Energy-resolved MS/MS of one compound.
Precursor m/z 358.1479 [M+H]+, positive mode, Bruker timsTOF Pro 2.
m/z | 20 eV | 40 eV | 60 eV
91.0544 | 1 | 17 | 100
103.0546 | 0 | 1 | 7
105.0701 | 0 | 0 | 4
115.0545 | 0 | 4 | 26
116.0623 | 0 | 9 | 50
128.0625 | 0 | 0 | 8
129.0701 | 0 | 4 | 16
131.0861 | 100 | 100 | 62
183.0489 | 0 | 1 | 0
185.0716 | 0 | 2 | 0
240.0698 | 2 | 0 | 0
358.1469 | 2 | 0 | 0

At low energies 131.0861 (C10H11+) dominates the spectrum; 91.0544 (C7H7+) does so at high energies.
Key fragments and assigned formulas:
131.0861 C10H11+, 129.0701 C10H9+, 116.0623 C9H8+, 115.0545 C9H7+, 91.0544 C7H7+
Best-fit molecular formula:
C20H23NO3S
Which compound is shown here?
N-[(4-cyclopropylphenyl)methyl]-2-[3-(ethanesulfonyl)phenyl]acetamide
Canonical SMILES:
CCS(=O)(=O)c1cccc(CC(=O)NCc2ccc(C3CC3)cc2)c1
